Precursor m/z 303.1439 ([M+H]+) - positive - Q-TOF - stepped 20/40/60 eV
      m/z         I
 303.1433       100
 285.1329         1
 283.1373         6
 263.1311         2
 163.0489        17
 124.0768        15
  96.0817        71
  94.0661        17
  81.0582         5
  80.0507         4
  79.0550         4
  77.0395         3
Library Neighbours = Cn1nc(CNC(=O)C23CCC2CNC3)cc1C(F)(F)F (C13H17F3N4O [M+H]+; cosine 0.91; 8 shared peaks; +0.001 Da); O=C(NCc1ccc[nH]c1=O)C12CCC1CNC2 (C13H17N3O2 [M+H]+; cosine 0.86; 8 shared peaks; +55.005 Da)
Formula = C13H17F3N4O
Fragments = 163.0489 C6H6F3N2+, 124.0768 C7H10NO+, 96.0817 C6H10N+
Smiles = Cn1nc(C(F)(F)F)cc1CNC(=O)C12CCC1CNC2
